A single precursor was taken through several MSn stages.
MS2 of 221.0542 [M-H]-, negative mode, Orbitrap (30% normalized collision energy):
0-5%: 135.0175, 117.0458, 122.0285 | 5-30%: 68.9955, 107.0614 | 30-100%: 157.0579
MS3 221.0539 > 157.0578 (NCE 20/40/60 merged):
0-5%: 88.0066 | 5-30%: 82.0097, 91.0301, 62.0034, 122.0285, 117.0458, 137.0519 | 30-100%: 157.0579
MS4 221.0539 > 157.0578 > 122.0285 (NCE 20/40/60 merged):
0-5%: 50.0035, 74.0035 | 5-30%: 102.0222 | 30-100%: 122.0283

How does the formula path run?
C8H8F3N2O2- -(CHFO2)-> C7H7F2N2- -(CH4F)-> C6H3FN2-
formula	C8H9F3N2O2
smiles	CCC(C(=O)O)n1ccc(C(F)(F)F)n1
name	2-[3-(trifluoromethyl)-1H-pyrazol-1-yl]butanoic acid
